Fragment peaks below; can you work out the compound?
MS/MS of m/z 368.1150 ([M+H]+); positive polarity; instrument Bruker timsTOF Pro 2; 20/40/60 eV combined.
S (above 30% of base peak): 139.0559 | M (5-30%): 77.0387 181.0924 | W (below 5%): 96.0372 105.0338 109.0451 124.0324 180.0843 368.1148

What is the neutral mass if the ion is [M+H]+? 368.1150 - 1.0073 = 367.1077 Da.
Within 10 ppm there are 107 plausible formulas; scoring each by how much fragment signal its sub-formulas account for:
C18H22FNO2S2 +0.3 ppm, 100%
C16H16F3N5S -0.3 ppm, 100%
C14H19F2NO8 -0.4 ppm, 100%
C13H14F5N5O2 +2.6 ppm, 100%
The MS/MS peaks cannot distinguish C18H22FNO2S2 from C16H16F3N5S. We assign C18H22FNO2S2 (+0.3 ppm error, RDBE 8).
Given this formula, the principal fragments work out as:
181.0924 C10H15NS+, loss of C8H8FO2S
139.0559 C8H8FO+, loss of C10H15NOS2
105.0338 C7H5O+, loss of C11H18FNOS2
77.0387 C6H5+, loss of C12H18FNO2S2; phenyl
Parts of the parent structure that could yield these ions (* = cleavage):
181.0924 *Cc1csc(C2CCCCC2)n1
139.0559 *Cc1ccc(OC)c(F)c1
105.0338 *c1ccc(OC)c(*)c1
ID: COc1ccc(CS(=O)Cc2csc(C3CCCCC3)n2)cc1F  FORMULA: C18H22FNO2S2
